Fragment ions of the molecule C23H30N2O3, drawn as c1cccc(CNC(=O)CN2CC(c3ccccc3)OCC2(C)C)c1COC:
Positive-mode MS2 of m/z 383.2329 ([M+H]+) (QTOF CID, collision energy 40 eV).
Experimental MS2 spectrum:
105.070;362 / 118.066;287 / 120.081;192 / 130.065;108 / 132.081;1000 / 134.097;120 / 204.139;346 / 222.128;161
